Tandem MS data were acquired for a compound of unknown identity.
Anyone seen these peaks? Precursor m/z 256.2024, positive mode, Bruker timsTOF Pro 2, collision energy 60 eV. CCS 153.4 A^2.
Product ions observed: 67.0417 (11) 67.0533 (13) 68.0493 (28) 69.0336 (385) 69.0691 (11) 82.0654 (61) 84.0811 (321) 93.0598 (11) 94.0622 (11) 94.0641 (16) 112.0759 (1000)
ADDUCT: [M+H]+
FORMULA: C13H25N3O2
SMILES: CN(C)CC1CN(CCN2CCCC2=O)CCO1
NAME: 1-(2-{2-[(dimethylamino)methyl]morpholin-4-yl}ethyl)pyrrolidin-2-one
